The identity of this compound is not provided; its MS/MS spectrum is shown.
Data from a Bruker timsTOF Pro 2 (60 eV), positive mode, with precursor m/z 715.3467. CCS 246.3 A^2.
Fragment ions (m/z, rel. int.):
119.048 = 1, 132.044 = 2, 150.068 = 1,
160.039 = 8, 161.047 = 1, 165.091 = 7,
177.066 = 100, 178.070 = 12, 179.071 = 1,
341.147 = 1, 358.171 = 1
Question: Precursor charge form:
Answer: [2M+H]+
Question: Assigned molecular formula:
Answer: C19H23N3O4
Question: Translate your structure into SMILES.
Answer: COc1ccc(CCNC(=O)c2ccc(CNC(N)=O)cc2)cc1OC
